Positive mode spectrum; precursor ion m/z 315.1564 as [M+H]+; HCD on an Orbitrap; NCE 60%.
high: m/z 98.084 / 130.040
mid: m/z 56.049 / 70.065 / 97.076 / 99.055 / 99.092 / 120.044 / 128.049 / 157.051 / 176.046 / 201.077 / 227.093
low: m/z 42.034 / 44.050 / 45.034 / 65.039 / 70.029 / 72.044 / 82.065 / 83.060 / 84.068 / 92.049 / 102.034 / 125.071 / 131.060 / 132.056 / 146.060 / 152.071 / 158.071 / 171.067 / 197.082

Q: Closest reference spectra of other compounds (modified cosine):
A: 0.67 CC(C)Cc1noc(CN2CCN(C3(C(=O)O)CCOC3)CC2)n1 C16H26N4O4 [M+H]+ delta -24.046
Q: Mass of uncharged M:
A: 314.1491
Q: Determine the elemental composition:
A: C15H18N6O2
Q: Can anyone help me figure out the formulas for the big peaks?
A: 201.077 C10H9N4O+, 157.051 C8H5N4+, 130.040 C7H4N3+, 98.084 C5H10N2+, 97.076 C5H9N2+
Q: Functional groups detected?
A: amide; tertiary amine; benzene ring; piperazine
Q: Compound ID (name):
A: 2-[4-(1,2,4-benzotriazine-3-carbonyl)piperazin-1-yl]-N-methylacetamide
Q: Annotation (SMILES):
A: CNC(=O)CN1CCN(C(=O)c2nnc3ccccc3n2)CC1
